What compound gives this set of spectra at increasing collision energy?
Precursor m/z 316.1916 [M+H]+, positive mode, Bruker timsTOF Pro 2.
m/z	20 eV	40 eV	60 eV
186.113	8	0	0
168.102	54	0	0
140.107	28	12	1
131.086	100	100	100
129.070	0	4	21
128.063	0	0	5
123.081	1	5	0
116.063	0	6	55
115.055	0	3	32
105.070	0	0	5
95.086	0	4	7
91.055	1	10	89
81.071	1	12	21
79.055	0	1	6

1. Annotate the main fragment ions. 168.102 C9H14NO2+, 140.107 C8H14NO+, 131.086 C10H11+, 129.070 C10H9+, 116.063 C9H8+, 115.055 C9H7+, 91.055 C7H7+, 81.071 C6H9+
2. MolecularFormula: C19H25NO3
3. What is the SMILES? Cc1ccc2c(c1)C(NC(=O)CC1CCC(C(=O)O)CC1)CC2
4. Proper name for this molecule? 4-{[(6-methyl-2,3-dihydro-1H-inden-1-yl)carbamoyl]methyl}cyclohexane-1-carboxylic acid
